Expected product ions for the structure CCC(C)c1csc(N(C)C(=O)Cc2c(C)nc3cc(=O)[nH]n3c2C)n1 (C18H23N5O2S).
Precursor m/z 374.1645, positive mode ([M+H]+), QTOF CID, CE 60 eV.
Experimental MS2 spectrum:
{92.0503, 9}  {94.0663, 9}  {104.0503, 2}  {107.0609, 3}  {121.0770, 19}  {131.0608, 2}  {141.0489, 28}(C6H9N2S+)  {142.0564, 30}(C6H10N2S+)  {148.0879, 27}(C8H10N3+)  {149.0715, 10}  {159.0559, 5}(C9H7N2O+)  {171.0959, 29}(C8H15N2S+)  {176.0826, 100}(C9H10N3O+)  {187.0512, 5}(C10H7N2O2+)  {204.0776, 36}(C10H10N3O2+)
